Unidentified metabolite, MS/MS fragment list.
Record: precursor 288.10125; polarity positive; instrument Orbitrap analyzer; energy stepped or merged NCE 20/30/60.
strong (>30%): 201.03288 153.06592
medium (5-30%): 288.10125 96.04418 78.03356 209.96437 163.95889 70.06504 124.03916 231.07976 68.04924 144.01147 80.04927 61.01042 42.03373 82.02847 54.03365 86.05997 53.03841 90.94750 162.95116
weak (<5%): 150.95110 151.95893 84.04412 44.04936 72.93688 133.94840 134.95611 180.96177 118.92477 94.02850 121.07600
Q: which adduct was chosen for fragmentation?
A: [M+H]+
Q: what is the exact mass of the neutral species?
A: 287.0940
Q: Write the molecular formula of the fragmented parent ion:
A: C11H18N3O4S+
Q: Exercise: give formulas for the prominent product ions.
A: 231.07976 C9H15N2O3S+; 201.03288 C7H9N2O3S+; 144.01147 C5H6NO2S+; 80.04927 C5H6N+; 78.03356 C5H4N+; 70.06504 C4H8N+; 68.04924 C4H6N+; 42.03373 C2H4N+
Q: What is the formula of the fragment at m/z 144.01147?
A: C5H6NO2S+
Q: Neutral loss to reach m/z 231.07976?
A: C2H3NO
Q: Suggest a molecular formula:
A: C11H17N3O4S
Q: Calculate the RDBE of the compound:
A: 5
Q: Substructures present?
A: amide; alcohol; sulfonamide
Q: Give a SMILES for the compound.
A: CNC(=O)c1cc(S(=O)(=O)N2CC(CO)C2)cn1C
